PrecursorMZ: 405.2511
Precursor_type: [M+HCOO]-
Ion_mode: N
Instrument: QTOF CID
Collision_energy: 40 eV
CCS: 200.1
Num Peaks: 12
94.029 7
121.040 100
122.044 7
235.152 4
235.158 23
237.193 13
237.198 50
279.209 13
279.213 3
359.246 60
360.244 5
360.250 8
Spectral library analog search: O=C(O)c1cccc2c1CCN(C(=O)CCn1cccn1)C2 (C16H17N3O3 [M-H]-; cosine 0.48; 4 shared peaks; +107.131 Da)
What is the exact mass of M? 360.2525
Molecular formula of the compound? C20H32N4O2
Formula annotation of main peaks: 359.246 C20H31N4O2-, 237.198 C14H25N2O-, 121.040 C6H5N2O-
Predicted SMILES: CC1CN(C(=O)CCc2c[nH]cn2)CC1CNC(=O)CC1CCCCC1
Name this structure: rac-2-cyclohexyl-N-{[(3R,4S)-1-[3-(1H-imidazol-4-yl)propanoyl]-4-methylpyrrolidin-3-yl]methyl}acetamide
